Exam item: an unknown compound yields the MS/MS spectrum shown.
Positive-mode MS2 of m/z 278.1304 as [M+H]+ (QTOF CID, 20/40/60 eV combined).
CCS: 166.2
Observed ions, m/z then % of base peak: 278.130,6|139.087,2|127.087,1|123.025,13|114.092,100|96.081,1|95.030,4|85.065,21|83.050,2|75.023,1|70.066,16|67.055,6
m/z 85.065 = C5H9O+. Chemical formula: C14H16FN3O2. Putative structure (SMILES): c1(-c2nc(CNC3CCCOC3)no2)ccccc1F.
